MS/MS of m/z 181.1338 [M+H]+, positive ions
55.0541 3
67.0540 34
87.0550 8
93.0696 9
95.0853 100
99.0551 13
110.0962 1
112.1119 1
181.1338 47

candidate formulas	C10H16N2O (+1.4 ppm), C7H17FN2O2 (-4.9 ppm)
formula	C10H16N2O
fragments	99.0551 C4H7N2O+, 95.0853 C7H11+, 93.0696 C7H9+, 87.0550 C3H7N2O+, 67.0540 C5H7+
class	Organoheterocyclic compounds > Azolines > Oxazolines
smiles	C1COC(NC(C2CC2)C2CC2)=N1
name	Rilmenidine
instrument	Orbitrap ID-X
collision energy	NCE 20%
